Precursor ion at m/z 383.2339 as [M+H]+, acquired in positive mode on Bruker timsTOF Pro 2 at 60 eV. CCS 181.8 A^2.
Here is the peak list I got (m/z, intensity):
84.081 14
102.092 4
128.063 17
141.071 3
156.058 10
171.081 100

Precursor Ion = C23H31N2O3+
Diagnostic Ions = 84.081 = tetrahydropyridinium (piperidine type)
Formula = C23H30N2O3
Groups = amide; methoxy; tertiary amine; benzene ring; piperidine; morpholine
Smiles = COc1ccc2cccc(CC(=O)N3CCC(N4CCOC(C)C4)CC3)c2c1
